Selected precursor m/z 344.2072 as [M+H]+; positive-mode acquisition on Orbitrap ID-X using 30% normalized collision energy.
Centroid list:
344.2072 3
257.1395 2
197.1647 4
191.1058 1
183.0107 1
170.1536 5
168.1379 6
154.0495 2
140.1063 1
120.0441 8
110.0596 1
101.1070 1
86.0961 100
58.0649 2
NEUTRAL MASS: 343.2008
CANDIDATE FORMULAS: C13H25F4N5O (+1.2 ppm), C18H25N5O2 (-2.6 ppm), C11H30FN7S2 (+3.2 ppm); 15 CHNOPSFCl formulas within 5 ppm
FORMULA: C18H25N5O2
FRAGMENTS: 168.1379 C10H18NO+, 120.0441 C7H6NO+, 86.0961 C5H12N+
SMILES: CCN(CC)CC12COCC1CN(C(=O)c1nnn3ccccc13)C2
